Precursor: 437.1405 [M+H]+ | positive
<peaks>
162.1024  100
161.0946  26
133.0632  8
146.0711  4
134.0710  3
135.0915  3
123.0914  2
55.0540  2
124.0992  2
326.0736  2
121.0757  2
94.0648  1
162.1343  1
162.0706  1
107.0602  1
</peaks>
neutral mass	436.1336
formula	C20H25ClN4O3S
precursor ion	C20H26ClN4O3S+
smiles	CCn1c(CNC(=O)C2CCC2)nc2c1CN(S(=O)(=O)c1ccc(Cl)cc1)CC2
instrument	Orbitrap ID-X
collision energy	NCE 60
